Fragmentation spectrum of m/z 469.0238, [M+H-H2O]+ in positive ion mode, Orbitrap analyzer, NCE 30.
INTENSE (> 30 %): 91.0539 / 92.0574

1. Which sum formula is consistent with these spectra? C24H16Cl2O7
2. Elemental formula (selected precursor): C24H15Cl2O6+
3. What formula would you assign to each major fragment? 91.0539 C7H7+
